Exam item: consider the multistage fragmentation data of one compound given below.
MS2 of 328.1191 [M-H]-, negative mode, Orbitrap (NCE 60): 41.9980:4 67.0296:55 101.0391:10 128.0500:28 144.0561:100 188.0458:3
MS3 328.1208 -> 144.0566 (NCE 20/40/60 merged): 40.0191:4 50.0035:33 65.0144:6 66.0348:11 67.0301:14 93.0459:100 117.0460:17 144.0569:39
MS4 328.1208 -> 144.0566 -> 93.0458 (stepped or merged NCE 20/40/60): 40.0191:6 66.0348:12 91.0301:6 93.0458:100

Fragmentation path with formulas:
C19H14N5O- -(C11H8N2O)-> C8H6N3- -(C3HN)-> C5H5N2-
1. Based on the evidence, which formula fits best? C19H15N5O
2. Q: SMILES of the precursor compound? O=C(NCc1ccnc(-n2ccnc2)c1)c1cncc2ccccc12
